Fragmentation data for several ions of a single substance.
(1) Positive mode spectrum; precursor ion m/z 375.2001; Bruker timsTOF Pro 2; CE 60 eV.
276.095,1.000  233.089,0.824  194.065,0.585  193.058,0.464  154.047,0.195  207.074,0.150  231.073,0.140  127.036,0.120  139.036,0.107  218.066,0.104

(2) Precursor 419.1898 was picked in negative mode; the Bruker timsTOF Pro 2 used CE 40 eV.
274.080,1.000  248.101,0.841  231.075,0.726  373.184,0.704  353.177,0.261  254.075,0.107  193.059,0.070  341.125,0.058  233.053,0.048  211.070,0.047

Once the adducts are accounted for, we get 374.1928 from 375.2001 as [M+H]+, 374.1916 from 419.1898 as [M+HCOO]-.
{"formula": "C20H24F2N4O", "fragments": "from the [M+H]+ precursor, 276.095 C14H12F2N3O+, 233.089 C13H11F2N2+, 207.074 C11H9F2N2+, 194.065 C10H8F2N2+, 193.058 C10H7F2N2+", "smiles": "CCN(CC1CC1)C(=O)NC1CCc2nc(-c3ccc(F)cc3F)cn2C1"}
